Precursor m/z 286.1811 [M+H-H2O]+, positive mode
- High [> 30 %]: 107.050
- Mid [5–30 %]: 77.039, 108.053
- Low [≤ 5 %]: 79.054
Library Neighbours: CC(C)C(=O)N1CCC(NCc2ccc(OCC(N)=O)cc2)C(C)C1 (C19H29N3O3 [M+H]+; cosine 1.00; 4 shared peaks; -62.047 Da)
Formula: C18H25NO3
Fragments: 107.050 C7H7O+, 77.039 C6H5+
Diagnostic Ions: 107.050 = hydroxybenzyl, 77.039 = phenyl
Smiles: CC(O)(C(=O)NCc1ccc(OC2CCCC2)cc1)C1CC1
Instrument: Bruker timsTOF Pro 2
Collision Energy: 40 eV
Ccs: 180.7
